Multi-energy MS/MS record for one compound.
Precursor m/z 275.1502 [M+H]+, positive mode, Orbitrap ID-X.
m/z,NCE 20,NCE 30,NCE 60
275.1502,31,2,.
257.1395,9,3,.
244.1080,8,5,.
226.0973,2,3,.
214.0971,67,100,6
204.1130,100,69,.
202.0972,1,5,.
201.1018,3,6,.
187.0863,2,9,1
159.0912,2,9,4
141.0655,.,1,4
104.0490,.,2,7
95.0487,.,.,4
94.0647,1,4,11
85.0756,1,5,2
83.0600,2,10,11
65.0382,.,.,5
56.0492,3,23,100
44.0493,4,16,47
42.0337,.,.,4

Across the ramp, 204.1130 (C11H14N3O+) is the base peak at the low end and 56.0492 (C3H6N+) at the high end.
Fragments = 214.0971 C12H12N3O+; 204.1130 C11H14N3O+; 83.0600 C4H7N2+; 56.0492 C3H6N+; 44.0493 C2H6N+
Formula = C14H18N4O2
Smiles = CNCC(=O)Nc1c(C)n(C)n(-c2ccccc2)c1=O
